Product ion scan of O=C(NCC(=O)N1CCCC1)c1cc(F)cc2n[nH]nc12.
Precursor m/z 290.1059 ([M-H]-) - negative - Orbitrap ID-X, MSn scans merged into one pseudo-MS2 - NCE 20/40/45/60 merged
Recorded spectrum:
88.0193 535
100.0193 704
136.0316 999
143.0252 298
163.0314 760
191.0373 514
219.0322 512
290.1057 396
